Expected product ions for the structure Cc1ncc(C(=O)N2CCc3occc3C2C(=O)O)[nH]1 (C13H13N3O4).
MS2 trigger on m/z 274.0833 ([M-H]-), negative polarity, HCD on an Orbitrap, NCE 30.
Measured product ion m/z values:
m/z = 41.998 | h = 7 | ann = CNO- / m/z = 81.045 | h = 23 | ann = C4H5N2- / m/z = 122.061 | h = 23 | ann = C7H8NO- / m/z = 124.051 | h = 18 | ann = C5H6N3O- / m/z = 202.098 | h = 7 | ann = C11H12N3O- / m/z = 230.093 | h = 100 | ann = C12H12N3O2-
